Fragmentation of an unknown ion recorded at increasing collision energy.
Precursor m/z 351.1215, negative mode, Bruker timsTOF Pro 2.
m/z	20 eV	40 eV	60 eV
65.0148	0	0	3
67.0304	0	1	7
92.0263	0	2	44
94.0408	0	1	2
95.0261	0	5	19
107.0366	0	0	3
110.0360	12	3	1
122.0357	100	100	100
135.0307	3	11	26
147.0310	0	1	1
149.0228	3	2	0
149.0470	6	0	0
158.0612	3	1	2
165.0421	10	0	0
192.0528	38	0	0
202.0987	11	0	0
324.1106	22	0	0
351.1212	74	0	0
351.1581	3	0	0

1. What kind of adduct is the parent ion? [M-H]-
2. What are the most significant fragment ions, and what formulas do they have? 324.1106 C16H14N5O3-; 192.0528 C7H6N5O2-; 135.0307 C5H3N4O-; 95.0261 C4H3N2O-
3. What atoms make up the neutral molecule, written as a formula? C17H16N6O3
4. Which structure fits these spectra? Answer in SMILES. O=C(Cn1ncn2nccc2c1=O)NC1CC(=O)N(c2ccccc2)C1
